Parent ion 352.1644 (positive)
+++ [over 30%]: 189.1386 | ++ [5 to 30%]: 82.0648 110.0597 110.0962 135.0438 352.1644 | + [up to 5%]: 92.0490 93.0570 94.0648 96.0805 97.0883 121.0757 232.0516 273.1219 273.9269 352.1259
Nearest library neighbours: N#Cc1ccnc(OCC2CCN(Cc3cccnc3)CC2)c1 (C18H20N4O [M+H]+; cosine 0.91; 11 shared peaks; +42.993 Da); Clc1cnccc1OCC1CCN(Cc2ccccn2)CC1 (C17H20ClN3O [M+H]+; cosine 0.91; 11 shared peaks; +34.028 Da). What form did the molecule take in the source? [M+H]+. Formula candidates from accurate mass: C14H22N7O2P (-0.4 ppm), C12H22F5N3O3 (-2.9 ppm), C18H20F3N3O (+3.6 ppm), C11H23FN7O3P (-3.6 ppm); 28 CHNOPSFCl formulas within 5 ppm. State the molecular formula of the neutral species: C18H20F3N3O. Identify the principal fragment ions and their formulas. 189.1386 C12H17N2+; 110.0962 C7H12N+; 96.0805 C6H10N+; 82.0648 C5H8N+. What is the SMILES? FC(F)(F)c1cccc(OCC2CCN(Cc3ccccn3)CC2)n1. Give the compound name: 2-({1-[(pyridin-2-yl)methyl]piperidin-4-yl}methoxy)-6-(trifluoromethyl)pyridine. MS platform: Orbitrap ID-X. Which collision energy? stepped or merged NCE 20/30/60.
